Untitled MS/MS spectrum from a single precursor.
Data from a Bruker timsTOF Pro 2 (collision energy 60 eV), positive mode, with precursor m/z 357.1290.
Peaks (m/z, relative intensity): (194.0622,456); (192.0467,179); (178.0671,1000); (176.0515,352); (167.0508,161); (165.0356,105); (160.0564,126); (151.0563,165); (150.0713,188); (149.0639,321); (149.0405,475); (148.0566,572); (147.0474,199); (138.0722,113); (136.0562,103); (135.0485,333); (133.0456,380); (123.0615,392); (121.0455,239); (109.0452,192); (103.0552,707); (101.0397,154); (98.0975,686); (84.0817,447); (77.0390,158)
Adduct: [M+H]+
Neutral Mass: 356.1206
Formula: C16H21FN2O4S
Rdbe: 7
Name: 5-fluoro-2-[(3-methylpiperidin-1-yl)sulfonyl]-1,2,3,4-tetrahydroisoquinoline-8-carboxylic acid
Smiles: CC1CCCN(S(=O)(=O)N2CCc3c(F)ccc(C(=O)O)c3C2)C1
